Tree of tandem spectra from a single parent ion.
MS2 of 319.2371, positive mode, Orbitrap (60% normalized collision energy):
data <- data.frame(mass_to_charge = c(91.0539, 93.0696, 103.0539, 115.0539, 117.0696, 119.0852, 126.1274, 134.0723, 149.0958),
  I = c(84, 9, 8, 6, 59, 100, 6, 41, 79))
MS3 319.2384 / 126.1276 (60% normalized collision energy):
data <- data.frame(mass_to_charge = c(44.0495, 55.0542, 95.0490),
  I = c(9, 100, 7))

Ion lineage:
C19H31N2O2+, minus C11H15NO2 gives C8H16N+
In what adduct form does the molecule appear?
[M+H]+
What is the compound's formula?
C19H30N2O2
Connectivity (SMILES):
COc1ccc(C)cc1C(C)NC(=O)C(N)CC1CCCCC1
